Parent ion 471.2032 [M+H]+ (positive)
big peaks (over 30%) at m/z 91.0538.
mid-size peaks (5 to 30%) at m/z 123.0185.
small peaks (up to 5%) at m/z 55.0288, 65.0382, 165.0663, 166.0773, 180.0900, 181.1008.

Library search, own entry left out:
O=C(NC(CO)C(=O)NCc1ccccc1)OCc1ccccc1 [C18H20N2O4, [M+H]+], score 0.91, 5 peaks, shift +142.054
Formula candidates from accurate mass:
C17H30ClF3N8S (+1.0 ppm), C27H26N4O4 (+1.1 ppm), C14H31ClF4N8OS (-1.5 ppm), C18H32ClFN4O7 (+3.3 ppm), C20H36Cl2F4O3 (-3.9 ppm); 124 CHNOPSFCl formulas within 5 ppm
Anyone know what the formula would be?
C27H26N4O4
Name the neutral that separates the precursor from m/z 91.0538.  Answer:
C20H20N4O4
Enter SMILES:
COc1ccc(NC(C)=O)cc1NC(=O)c1cn(Cc2ccccc2)nc1OCc1ccccc1
MS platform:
Orbitrap ID-X
Collision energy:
60% (normalized)
